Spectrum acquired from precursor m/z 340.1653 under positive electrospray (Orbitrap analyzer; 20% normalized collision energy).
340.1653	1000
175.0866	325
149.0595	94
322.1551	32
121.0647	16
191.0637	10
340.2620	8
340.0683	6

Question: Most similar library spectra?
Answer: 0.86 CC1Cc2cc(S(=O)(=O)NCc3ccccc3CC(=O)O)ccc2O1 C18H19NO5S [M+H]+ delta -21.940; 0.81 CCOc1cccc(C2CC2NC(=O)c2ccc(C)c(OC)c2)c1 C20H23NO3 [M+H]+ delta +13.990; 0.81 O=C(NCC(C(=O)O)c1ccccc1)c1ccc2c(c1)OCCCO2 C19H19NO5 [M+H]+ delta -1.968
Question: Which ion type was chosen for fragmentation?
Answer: [M+H]+
Question: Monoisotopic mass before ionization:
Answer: 339.1583
Question: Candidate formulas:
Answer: C19H21N3O3 (-0.8 ppm), C10H23FN7O3P (-1.1 ppm), C12H18FN9O2 (+3.8 ppm), C16H22FN3O4 (-4.2 ppm); 21 CHNOPSFCl formulas within 5 ppm
Question: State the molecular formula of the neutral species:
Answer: C19H21N3O3
Question: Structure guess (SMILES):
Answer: CCOc1ccccc1C(=O)NCCc1nc(-c2ccco2)cn1C
